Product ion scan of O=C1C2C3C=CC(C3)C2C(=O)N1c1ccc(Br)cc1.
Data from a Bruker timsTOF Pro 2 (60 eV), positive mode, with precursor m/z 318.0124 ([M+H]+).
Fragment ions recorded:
173.047 (32)
154.950 (43)
145.053 (62)
129.058 (61)
117.058 (100)
103.042 (80)
76.031 (21)
Ion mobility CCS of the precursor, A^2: 160.5
